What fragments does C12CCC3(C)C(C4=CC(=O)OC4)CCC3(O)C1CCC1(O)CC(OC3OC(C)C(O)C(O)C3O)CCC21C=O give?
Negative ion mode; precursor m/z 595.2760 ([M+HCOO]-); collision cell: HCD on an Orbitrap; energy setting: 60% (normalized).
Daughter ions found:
m/z                   Relative intensity    ion
59.0132               1.00                  C2H3O2-
385.2011              0.14                  C23H29O5-
71.0132               0.13                  C3H3O2-
85.0288               0.12                  C4H5O2-
44.9976               0.11                  CHO2-
73.0288               0.10                  C3H5O2-
89.0237               0.10                  C3H5O3-
179.0704              0.08                  C10H11O3-
101.0237              0.08                  C4H5O3-
135.0807              0.08                  C9H11O-
329.1750              0.06                  C20H25O4-
341.2121              0.06                  C22H29O3-
331.1537              0.05                  C19H23O5-
103.0395              0.05                  C4H7O3-
359.1850              0.05                  C21H27O5-
287.1643              0.04                  C18H23O3-
83.0496               0.03                  C5H7O-
267.1739              0.03                  C19H23O-
241.1584              0.02                  C17H21O-
367.1919              0.02
